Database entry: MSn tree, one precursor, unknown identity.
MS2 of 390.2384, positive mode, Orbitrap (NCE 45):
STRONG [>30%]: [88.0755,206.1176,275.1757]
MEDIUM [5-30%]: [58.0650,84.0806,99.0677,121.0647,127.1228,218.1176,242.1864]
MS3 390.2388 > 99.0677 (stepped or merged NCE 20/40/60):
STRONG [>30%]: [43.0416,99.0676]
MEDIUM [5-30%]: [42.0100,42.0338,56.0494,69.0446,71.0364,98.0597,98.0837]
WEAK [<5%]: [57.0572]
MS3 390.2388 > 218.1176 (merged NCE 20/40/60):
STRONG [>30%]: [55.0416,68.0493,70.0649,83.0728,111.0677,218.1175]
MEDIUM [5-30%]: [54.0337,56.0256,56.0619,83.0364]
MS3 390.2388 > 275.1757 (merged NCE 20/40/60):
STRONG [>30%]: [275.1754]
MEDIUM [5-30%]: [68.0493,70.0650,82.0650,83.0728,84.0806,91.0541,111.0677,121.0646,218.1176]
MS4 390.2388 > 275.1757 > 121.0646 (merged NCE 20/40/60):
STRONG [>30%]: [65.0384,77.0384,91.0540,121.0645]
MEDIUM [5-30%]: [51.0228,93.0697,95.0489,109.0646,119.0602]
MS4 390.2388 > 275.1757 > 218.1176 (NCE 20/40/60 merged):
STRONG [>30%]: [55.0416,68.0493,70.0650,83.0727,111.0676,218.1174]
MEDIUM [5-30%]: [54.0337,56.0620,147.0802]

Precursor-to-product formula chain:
C21H32N3O4+ -(C16H23N2O3)-> C5H9NO+
C21H32N3O4+ -(C8H16N2O2)-> C13H16NO2+
C21H32N3O4+ -(C5H9NO2)-> C16H23N2O2+ -(C8H14N2O)-> C8H9O+
C21H32N3O4+ -(C5H9NO2)-> C16H23N2O2+ -(C3H7N)-> C13H16NO2+
1. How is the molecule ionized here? [M+H]+
2. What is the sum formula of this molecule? C21H31N3O4
3. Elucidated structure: COCCN1CCC(N2CCCN(C(=O)COc3cccc(C)c3)CC2)C1=O
4. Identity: 1-(2-METHOXYETHYL)-3-{4-[2-(3-METHYLPHENOXY)ACETYL]-1,4-DIAZEPAN-1-YL}PYRROLIDIN-2-ONE
